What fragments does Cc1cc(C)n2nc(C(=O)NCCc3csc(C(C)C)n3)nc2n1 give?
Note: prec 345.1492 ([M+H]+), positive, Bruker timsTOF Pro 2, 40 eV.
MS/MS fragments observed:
85.0112	26
107.0609	2
112.0222	3
138.0377	4
139.0456	20
142.0688	2
149.0831	11
154.0692	100
175.0621	52
192.0890	13
193.0732	2
197.0751	31
